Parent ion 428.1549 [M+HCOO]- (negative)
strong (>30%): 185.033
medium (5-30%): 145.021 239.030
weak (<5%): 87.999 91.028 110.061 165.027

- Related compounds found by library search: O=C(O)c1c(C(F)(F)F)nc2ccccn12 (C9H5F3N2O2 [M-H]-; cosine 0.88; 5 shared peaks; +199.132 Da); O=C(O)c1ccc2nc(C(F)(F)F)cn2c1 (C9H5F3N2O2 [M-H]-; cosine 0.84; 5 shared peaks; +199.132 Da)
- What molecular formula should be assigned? C17H20F3N5O2
- Best-matching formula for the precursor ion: C18H21F3N5O4-
- Assigned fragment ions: 185.033 C8H4F3N2-, 165.027 C8H3F2N2-, 145.021 C8H2FN2-
- SMILES: NCCNC(=O)C1CCCN(C(=O)c2c(C(F)(F)F)nc3ccccn23)C1
- Instrument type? Bruker timsTOF Pro 2
- CE: 60 eV
- Collision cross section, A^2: 190.7
